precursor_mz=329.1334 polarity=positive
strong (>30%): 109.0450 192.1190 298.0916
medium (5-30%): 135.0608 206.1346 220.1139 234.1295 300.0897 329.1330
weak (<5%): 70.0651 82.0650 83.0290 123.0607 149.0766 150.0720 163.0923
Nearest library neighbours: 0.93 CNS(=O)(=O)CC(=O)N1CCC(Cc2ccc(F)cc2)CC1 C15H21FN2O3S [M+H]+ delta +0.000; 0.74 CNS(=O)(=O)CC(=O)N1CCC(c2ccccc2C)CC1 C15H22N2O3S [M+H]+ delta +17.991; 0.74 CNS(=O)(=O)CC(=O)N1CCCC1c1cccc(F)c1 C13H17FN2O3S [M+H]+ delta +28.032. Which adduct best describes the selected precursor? [M+H]+. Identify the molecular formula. C15H21FN2O3S. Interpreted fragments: 298.0916 C14H17FNO3S+, 234.1295 C14H17FNO+, 220.1139 C13H15FNO+, 206.1346 C13H17FN+, 192.1190 C12H15FN+, 135.0608 C9H8F+, 123.0607 C8H8F+, 109.0450 C7H6F+. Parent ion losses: CH5N (methylamine) to 298.0916. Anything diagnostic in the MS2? 109.0450 = fluorobenzyl. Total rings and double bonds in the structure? 6. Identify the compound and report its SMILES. C(C(=O)N1CCC(Cc2ccccc2F)CC1)S(=O)(=O)NC. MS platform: Bruker timsTOF Pro 2. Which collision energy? stepped 20/40/60 eV. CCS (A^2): 176.8.
